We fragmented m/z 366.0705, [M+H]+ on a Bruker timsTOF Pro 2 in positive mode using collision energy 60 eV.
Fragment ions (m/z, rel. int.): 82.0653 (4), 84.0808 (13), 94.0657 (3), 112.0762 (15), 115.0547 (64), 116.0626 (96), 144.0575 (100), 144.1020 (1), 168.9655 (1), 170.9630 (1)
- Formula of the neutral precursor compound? C17H20BrNO3
- Structure, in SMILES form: COC(=O)C1CCN(C(=O)C2CC2c2cccc(Br)c2)CC1
- What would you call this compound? methyl 1-[2-(3-bromophenyl)cyclopropanecarbonyl]piperidine-4-carboxylate
